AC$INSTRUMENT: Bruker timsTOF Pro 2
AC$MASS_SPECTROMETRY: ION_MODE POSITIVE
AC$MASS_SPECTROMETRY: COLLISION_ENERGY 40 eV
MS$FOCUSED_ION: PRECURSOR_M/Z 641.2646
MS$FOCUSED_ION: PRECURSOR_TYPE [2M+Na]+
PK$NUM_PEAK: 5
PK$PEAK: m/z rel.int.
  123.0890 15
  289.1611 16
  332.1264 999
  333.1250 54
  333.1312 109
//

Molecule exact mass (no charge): 309.1365. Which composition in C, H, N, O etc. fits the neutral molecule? C19H19NO3.
